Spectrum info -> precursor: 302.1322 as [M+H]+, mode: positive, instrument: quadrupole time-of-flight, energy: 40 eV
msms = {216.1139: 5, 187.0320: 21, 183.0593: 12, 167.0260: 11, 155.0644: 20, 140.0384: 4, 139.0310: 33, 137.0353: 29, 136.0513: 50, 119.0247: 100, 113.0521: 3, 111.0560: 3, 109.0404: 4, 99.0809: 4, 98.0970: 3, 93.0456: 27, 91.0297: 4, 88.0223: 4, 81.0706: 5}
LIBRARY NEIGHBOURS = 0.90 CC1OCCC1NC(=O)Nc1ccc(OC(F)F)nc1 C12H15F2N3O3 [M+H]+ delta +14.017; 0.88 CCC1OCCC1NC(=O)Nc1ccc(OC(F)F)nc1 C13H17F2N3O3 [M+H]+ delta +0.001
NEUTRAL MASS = 301.1238
CANDIDATE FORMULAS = C13H17F2N3O3 (+3.7 ppm), C10H22Cl2FN5 (+4.3 ppm), C11H14F3N7 (-4.5 ppm), C11H25FNO3PS (-9.2 ppm); 33 CHNOPSFCl formulas within 10 ppm
FORMULA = C13H17F2N3O3
FRAGMENTS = 187.0320 C7H5F2N2O2+; 140.0384 C6H5FN2O+; 99.0809 C6H11O+; 98.0970 C6H12N+; 81.0706 C6H9+
SMILES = CC1(C)OCCC1NC(=O)Nc1ccc(OC(F)F)nc1
